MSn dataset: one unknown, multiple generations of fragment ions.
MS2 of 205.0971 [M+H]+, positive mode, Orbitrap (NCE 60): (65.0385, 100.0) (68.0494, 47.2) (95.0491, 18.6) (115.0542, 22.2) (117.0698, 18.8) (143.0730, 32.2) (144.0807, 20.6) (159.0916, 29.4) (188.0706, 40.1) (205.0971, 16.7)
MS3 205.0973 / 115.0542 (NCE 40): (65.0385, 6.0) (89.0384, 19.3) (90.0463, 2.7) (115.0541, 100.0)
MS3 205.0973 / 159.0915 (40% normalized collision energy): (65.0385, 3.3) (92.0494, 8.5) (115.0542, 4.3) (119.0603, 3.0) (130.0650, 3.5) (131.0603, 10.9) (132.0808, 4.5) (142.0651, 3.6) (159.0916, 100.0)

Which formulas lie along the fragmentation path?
C11H13N2O2+, minus CH2O2 gives C10H11N2+
{"formula": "C11H12N2O2", "smiles": "O=C(O)c1ccc(NC2=NCCC2)cc1"}
